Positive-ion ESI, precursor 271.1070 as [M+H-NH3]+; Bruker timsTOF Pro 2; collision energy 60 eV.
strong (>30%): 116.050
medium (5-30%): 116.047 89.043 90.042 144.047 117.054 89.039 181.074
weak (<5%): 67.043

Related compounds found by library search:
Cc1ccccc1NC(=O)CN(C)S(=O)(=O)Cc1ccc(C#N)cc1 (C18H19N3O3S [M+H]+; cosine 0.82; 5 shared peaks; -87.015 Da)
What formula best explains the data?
C15H17N3O3
Annotated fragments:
116.050 C8H6N+, 67.043 C4H5N+
Top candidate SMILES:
COC1CC(C(N)=O)N(C(=O)c2cccc3cc[nH]c23)C1
